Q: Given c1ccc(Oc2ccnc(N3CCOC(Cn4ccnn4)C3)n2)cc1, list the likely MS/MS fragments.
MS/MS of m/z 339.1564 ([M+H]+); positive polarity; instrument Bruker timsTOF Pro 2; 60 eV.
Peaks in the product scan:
171.057 = 100, 77.040 = 70, 138.067 = 23, 93.046 = 21, 103.042 = 20, 145.077 = 20, 212.083 = 20, 131.062 = 19, 143.062 = 17, 116.051 = 12, 118.066 = 11, 119.062 = 11, 150.067 = 11, 200.083 = 10, 91.055 = 10, 95.025 = 10, 226.098 = 10, 104.050 = 9
